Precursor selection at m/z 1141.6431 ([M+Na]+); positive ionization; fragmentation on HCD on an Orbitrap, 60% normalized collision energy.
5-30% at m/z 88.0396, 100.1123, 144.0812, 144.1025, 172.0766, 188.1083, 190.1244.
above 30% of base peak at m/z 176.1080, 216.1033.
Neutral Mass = 1118.6515
Formula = C60H90N6O14
Precursor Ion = C60H90N6NaO14+
Class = Organic acids and derivatives > Peptidomimetics > Depsipeptides
Smiles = CC(C)CC1C(=O)OC(Cc2ccc(N3CCOCC3)cc2)C(=O)N(C)C(CC(C)C)C(=O)OC(C)C(=O)N(C)C(CC(C)C)C(=O)OC(Cc2ccc(N3CCOCC3)cc2)C(=O)N(C)C(CC(C)C)C(=O)OC(C)C(=O)N1C
Name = Emodepside
